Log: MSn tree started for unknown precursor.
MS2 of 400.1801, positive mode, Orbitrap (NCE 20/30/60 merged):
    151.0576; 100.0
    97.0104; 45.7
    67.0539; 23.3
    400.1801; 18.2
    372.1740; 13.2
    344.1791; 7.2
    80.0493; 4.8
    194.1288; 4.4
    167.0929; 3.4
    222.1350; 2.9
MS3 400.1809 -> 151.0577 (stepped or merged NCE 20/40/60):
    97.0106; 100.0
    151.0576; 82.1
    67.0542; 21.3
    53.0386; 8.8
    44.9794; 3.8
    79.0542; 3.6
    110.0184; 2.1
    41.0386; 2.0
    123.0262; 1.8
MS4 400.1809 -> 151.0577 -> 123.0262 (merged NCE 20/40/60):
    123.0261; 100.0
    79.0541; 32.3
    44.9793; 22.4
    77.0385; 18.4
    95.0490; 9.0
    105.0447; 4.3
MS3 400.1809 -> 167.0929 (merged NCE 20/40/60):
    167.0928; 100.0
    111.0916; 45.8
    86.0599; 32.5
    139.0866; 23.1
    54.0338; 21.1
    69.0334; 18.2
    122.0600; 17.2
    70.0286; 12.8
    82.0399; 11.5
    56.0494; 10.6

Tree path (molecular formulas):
C20H26N5O2S+ -(C11H15N5O2)-> C9H11S+ -(C2H4)-> C7H7S+
C20H26N5O2S+ -(C13H15NOS)-> C7H11N4O+
1. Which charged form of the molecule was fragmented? [M+H]+
2. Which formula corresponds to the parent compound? C20H25N5O2S
3. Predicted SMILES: O=C1CCCN1Cc1cn(C2CN(C(=O)C3(c4cccs4)CCCC3)C2)nn1
